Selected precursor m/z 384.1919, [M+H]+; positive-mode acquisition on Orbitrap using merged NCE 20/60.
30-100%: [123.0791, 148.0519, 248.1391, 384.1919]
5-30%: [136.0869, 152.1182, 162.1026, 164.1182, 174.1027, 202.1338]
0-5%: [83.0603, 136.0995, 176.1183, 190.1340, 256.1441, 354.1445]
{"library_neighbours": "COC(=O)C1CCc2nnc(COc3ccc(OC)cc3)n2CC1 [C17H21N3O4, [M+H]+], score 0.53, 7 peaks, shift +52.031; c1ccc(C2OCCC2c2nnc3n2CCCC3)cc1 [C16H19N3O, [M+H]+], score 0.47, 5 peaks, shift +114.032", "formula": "C21H25N3O4", "fragments": "248.1391 C13H18N3O2+, 202.1338 C12H16N3+, 164.1182 C9H14N3+, 162.1026 C9H12N3+, 152.1182 C8H14N3+, 148.0519 C9H8O2+, 136.0869 C7H10N3+, 123.0791 C6H9N3+", "smiles": "CCCc1nc(C)cc(N2CC3c4cccc(OC)c4OCC3(C(=O)O)C2)n1"}
